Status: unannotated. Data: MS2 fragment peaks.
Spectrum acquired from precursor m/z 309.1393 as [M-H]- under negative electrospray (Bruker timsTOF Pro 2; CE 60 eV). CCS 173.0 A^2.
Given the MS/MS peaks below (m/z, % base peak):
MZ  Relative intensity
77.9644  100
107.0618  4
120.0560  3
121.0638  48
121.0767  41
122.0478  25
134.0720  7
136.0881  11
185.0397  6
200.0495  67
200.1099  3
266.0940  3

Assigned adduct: [M-H]-. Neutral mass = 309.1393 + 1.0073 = 310.1466 Da.
28 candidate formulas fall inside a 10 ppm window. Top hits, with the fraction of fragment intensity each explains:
C12H16F2N8 -0.1 ppm, 68%
C14H22N4O2S +0.7 ppm, 100%
C11H23FN4O3S -2.9 ppm, 97%
C12H27N2O3PS -4.6 ppm, 83%
Most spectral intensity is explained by C14H22N4O2S; it sits at +0.7 ppm with RDBE 6.
What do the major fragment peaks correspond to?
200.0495 C7H10N3O2S-, loss of C7H11N
185.0397 C7H9N2O2S-, loss of C7H12N2
121.0767 C7H9N2-, loss of C7H12N2O2S
107.0618 C6H7N2-, loss of C8H14N2O2S
77.9644 NO2S-, loss of C14H21N3
Putative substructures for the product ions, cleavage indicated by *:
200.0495 *NS(=O)(=O)c1cc(C2CC2)nn1C
185.0397 *S(=O)(=O)c1cc(C2CC2)nn1C
121.0767 *c1cc(C2CC2)nn1C
107.0618 *c1cc(C2CC2)nn1*
Formula C14H22N4O2S - structure Cn1nc(C2CC2)cc1S(=O)(=O)NC12CCCC1CNC2.
